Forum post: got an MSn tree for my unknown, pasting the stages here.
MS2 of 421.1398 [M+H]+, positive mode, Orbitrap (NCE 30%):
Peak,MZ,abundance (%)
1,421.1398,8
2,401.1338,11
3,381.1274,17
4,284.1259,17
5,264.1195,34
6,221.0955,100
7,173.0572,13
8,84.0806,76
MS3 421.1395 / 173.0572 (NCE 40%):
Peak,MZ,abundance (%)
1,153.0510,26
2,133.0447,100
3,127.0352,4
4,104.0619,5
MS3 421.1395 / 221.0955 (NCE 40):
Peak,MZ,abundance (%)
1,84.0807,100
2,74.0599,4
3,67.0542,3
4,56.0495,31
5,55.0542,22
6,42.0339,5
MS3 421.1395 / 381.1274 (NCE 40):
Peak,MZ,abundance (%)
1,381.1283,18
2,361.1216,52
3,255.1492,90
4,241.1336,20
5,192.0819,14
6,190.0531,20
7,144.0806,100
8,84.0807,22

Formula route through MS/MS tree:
C18H24F3N2O4S+, minus C9H16N2O4S gives C9H8F3+
C18H24F3N2O4S+, minus C10H7F3O gives C8H17N2O3S+
C18H24F3N2O4S+, minus F2H2 gives C18H22FN2O4S+
Q: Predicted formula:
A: C18H23F3N2O4S
Q: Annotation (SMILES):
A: CNC(=O)CS(=O)(=O)C1CCN(C(=O)CCc2ccc(C(F)(F)F)cc2)CC1
